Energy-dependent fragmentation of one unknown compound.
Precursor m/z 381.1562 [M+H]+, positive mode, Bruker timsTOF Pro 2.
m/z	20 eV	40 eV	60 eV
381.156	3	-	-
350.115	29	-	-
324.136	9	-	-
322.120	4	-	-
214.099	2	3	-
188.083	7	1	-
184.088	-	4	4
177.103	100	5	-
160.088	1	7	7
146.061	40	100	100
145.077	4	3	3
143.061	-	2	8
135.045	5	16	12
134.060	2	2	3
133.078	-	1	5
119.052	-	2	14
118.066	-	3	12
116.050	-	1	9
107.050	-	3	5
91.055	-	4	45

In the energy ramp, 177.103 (C10H13N2O+) starts as the base peak and 146.061 (C9H8NO+) ends as it.
{"fragments": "350.115 C19H16N3O4+; 177.103 C10H13N2O+; 146.061 C9H8NO+; 135.045 C8H7O2+; 119.052 C8H7O+; 118.066 C8H8N+; 91.055 C7H7+", "formula": "C20H20N4O4", "smiles": "CNC(=O)c1cc(C)ccc1NCc1noc(C2COc3ccccc3O2)n1"}
